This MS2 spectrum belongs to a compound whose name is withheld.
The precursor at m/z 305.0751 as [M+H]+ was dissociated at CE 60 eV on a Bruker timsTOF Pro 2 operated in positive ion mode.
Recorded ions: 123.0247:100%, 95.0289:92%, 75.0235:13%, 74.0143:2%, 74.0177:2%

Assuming [M+H]+, what neutral mass results? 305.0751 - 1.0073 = 304.0678 Da.
Accurate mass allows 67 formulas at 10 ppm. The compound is C15H13FN2O2S (-1.2 ppm, 10 rings plus double bonds).
Interpreting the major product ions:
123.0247 C7H4FO+, loss of C8H10N2OS
95.0289 C6H4F+, loss of C9H10N2O2S
What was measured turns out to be NC(=O)c1c(NC(=O)c2ccccc2F)sc2c1CCC2, i.e. C15H13FN2O2S.
